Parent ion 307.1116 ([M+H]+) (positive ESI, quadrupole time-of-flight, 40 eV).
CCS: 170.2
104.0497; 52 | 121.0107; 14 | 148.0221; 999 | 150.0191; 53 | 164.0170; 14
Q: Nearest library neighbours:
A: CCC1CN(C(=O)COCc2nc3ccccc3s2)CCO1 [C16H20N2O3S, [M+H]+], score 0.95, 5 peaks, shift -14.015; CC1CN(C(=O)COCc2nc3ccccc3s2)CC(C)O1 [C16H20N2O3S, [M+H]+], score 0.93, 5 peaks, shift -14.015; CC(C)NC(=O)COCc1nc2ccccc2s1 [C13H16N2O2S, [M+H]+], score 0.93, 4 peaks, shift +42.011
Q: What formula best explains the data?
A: C15H18N2O3S
Q: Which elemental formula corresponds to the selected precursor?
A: C15H19N2O3S+
Q: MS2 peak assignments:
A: 148.0221 C8H6NS+
Q: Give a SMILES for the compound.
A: C1OCCN(C(=O)COCc2nc3ccccc3s2)C1C
